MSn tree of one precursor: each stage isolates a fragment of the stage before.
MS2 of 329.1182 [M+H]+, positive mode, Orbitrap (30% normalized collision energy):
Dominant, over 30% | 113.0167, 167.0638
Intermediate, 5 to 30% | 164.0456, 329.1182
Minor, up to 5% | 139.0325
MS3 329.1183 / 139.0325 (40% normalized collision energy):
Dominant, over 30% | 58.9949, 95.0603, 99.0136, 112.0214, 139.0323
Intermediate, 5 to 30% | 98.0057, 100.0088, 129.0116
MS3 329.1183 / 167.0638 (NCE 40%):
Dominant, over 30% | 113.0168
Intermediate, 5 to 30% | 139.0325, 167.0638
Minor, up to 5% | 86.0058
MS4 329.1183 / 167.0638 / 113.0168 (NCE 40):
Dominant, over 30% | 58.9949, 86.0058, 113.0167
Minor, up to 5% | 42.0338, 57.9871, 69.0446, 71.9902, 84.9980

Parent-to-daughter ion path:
C15H17N6OS+, minus C9H10N4O gives C6H7N2S+
C15H17N6OS+, minus C7H6N4O gives C8H11N2S+, minus C4H6 gives C4H5N2S+
FORMULA: C15H16N6OS
SMILES: O=C(NC1CCN(c2nccs2)CC1)c1ccc2[nH]cnc2n1
